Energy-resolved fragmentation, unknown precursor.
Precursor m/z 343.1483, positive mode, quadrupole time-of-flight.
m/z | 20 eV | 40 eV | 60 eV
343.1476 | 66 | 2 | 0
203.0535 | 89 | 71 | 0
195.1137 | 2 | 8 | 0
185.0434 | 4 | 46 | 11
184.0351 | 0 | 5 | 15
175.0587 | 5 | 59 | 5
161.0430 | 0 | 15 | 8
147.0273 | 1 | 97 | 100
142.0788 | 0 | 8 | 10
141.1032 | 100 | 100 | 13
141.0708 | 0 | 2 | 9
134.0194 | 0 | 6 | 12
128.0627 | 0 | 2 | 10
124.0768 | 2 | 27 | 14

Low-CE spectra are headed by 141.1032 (C7H13N2O+); high-CE spectra are headed by 147.0273 (C9H7S+).
ADDUCT	[M+H]+
FRAGMENTS	203.0535 C12H11OS+; 185.0434 C12H9S+; 184.0351 C12H8S+; 175.0587 C11H11S+; 161.0430 C10H9S+; 147.0273 C9H7S+; 141.1032 C7H13N2O+; 134.0194 C8H6S+
FORMULA	C19H22N2O2S
SMILES	O=C1NCC2C1CCCN2C(=O)CCCc1csc2ccccc12
